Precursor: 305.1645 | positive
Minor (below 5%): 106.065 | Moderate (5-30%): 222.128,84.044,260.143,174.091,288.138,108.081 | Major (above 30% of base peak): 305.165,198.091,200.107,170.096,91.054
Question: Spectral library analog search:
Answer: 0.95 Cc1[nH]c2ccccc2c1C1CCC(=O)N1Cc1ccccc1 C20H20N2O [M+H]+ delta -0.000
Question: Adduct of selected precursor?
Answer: [M+H]+
Question: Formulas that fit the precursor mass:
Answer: C12H21F5N2O (-0.6 ppm), C12H24N4O3S (+1.0 ppm), C20H20N2O (-1.1 ppm), C7H19F3N8O2 (-3.6 ppm); 11 CHNOPSFCl formulas within 5 ppm
Question: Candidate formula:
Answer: C20H20N2O
Question: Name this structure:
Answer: 1-benzyl-5-(1-methylindol-3-yl)pyrrolidin-2-one
Question: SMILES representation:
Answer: c1ccc2c(C3CCC(=O)N3Cc3ccccc3)cn(C)c2c1
Question: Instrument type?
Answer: Orbitrap ID-X
Question: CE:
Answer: NCE 20%
